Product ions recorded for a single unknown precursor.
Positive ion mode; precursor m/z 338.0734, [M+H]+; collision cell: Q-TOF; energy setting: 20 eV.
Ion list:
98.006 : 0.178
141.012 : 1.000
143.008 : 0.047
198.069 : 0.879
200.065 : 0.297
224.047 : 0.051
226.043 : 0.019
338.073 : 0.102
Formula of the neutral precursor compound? C15H16ClN3O2S
Putative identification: 2-(2-chlorophenyl)-N-[(1,3-thiazol-2-yl)methyl]morpholine-4-carboxamide
Structure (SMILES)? n1ccsc1CNC(=O)N1CCOC(c2ccccc2Cl)C1
